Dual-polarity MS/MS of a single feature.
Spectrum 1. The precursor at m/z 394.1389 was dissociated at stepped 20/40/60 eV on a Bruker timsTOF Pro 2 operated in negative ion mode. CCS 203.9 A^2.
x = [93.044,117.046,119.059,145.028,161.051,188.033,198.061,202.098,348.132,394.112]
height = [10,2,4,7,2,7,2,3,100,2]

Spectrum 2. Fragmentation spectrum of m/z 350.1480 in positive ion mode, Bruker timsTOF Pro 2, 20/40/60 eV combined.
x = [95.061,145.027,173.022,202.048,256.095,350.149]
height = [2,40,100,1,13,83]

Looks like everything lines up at 349.1407 from 394.1389 as [M+HCOO]-; 349.1407 from 350.1480 as [M+H]+ neutral.
Which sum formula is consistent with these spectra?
C18H18F3N3O
Assigned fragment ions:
from the [M+H]+ precursor, 256.095 C13H13F3NO+; 173.022 C8H4F3O+; 145.027 C7H4F3+
SMILES:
O=C(c1ccc(C(F)(F)F)cc1)N1CCC(Nc2cccnc2)CC1
